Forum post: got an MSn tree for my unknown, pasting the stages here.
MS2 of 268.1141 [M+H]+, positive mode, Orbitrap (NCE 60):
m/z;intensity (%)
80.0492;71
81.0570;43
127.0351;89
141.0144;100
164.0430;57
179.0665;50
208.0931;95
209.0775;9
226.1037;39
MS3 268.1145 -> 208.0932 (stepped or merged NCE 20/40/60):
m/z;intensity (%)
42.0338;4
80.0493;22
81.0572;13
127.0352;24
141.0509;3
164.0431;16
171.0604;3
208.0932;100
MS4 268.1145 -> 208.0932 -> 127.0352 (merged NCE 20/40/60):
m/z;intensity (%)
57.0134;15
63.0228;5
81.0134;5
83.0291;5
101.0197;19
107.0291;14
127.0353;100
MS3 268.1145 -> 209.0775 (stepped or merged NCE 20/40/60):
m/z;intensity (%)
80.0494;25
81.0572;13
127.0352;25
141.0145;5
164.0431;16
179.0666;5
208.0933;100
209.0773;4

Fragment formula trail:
C14H16F2NO2+ -(C2H4O2)-> C12H12F2N+ -(C5H7N)-> C7H5F2+
C14H16F2NO2+ -(C2H5NO)-> C12H11F2O+
Candidate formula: C14H15F2NO2. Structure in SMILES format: CC(=O)N1CCC(C(=O)c2ccc(F)cc2F)CC1.
